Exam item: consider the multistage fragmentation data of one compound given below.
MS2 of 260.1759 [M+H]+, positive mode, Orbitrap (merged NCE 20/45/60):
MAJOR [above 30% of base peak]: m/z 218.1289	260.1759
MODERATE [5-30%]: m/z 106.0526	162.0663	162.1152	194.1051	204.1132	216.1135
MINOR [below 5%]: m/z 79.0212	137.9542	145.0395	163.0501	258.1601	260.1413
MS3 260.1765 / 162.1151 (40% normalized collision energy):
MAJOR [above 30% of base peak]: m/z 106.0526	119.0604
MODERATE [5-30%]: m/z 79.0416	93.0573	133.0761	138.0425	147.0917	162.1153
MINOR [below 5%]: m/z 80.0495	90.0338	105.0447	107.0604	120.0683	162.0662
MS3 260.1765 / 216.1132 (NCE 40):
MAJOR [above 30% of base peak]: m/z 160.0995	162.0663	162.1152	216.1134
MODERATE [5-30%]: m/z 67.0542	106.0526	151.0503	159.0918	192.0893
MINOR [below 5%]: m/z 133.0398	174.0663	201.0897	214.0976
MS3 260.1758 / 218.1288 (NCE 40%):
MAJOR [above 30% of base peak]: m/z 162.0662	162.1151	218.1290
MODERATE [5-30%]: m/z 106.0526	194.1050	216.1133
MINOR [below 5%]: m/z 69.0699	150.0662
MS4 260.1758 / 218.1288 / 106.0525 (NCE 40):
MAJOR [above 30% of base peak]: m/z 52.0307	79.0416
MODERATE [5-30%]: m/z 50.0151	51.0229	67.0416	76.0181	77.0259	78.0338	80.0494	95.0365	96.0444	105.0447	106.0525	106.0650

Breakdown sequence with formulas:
C15H22N3O+, minus C5H8NO gives C10H14N2+
C15H22N3O+, minus C3H8 gives C12H14N3O+
C15H22N3O+, minus C3H6 gives C12H16N3O+, minus C6H10NO gives C6H6N2+
State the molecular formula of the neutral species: C15H21N3O
Which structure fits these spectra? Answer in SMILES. CC1CN(C(=O)c2ccnc(N3CCC(C)C3)c2)C1
